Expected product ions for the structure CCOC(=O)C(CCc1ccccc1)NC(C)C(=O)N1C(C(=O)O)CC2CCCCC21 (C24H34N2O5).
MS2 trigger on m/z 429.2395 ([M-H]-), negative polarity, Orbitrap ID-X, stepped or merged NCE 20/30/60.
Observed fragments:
strong (>30%): 168.102 [C9H14NO2-] 429.237 [C24H33N2O5-]
medium (5-30%): 180.139 [C11H18NO-]
weak (<5%): 55.018 [C3H3O-] 91.055 [C7H7-] 95.037 [C5H5NO-] 186.092 [C12H12NO-] 224.128 [C12H18NO3-] 237.124 [C12H17N2O3-]
